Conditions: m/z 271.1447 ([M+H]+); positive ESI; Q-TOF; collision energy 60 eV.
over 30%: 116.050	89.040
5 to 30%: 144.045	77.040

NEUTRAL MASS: 270.1368
DIAGNOSTIC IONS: 77.040 = phenyl
FORMULA: C16H18N2O2
GROUPS: amide, benzene ring, piperidine
SMILES: Cc1oc(-c2ccccc2)nc1C(=O)N1CCCCC1
NAME: 1-(5-methyl-2-phenyl-1,3-oxazole-4-carbonyl)piperidine
